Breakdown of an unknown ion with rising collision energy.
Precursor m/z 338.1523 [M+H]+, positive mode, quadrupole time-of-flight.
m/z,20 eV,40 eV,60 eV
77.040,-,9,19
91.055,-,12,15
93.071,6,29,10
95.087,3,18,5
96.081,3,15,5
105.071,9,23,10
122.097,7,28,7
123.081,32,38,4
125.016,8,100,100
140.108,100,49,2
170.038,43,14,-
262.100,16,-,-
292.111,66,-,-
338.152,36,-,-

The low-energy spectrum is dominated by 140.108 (C8H14NO+), the high-energy spectrum by 125.016 (C7H6Cl+).
Question: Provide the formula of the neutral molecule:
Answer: C18H24ClNO3
Question: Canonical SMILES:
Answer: CCOC1CC(NC(=O)Cc2ccccc2Cl)C12CCOCC2
